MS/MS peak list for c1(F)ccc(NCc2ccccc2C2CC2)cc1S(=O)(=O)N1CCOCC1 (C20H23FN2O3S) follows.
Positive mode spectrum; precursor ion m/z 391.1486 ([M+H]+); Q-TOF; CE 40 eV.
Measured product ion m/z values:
m/z	Abundance	label
86.0616	0.19	C4H8NO+
115.0533	0.36	C9H7+
116.0658	0.34
127.0701	0.05
128.0614	0.17	C10H8+
129.0708	0.28
131.0856	1.00	C10H11+
149.0228	0.03
211.0781	0.19
232.1001	0.04
